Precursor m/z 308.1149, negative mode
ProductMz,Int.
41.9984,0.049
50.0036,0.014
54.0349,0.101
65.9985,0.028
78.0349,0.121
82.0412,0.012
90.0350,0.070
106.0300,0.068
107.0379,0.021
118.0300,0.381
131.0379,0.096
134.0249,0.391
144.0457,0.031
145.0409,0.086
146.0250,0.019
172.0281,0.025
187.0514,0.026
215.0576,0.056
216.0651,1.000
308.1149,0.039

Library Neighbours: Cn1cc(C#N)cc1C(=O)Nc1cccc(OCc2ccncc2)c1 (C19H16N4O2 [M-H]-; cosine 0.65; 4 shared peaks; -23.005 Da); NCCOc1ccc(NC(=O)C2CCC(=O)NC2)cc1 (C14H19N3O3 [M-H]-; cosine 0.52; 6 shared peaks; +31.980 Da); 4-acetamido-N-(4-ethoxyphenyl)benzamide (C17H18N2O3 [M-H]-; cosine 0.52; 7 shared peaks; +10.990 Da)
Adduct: [M-H]-
Neutral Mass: 309.1226
Formula: C16H15N5O2
Diagnostic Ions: 41.9984 = cyanate
Groups: amide; benzene ring; pyridine
Smiles: Cn1nncc1C(=O)Nc1ccc(OCc2ccncc2)cc1
Instrument: Orbitrap ID-X, MSn scans merged into one pseudo-MS2
Collision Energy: NCE 15/20/40/60 merged
